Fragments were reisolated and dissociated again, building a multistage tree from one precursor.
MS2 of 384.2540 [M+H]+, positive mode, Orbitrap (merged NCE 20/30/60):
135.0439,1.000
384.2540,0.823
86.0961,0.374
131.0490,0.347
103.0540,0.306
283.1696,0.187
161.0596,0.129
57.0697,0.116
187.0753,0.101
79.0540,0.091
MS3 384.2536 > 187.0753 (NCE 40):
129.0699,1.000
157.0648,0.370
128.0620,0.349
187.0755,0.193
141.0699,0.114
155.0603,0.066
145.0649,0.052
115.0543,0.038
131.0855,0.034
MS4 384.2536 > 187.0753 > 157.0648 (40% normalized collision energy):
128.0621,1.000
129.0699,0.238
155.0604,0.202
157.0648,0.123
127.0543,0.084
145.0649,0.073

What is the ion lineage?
C24H34NO3+ -(C12H23NO)-> C12H11O2+ -(CH2O)-> C11H9O+
{"formula": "C24H33NO3", "class": "Organoheterocyclic compounds / Benzodioxoles", "name": "guineensine", "smiles": "CC(C)CNC(=O)C=CC=CCCCCCCC=Cc1ccc2c(c1)OCO2"}
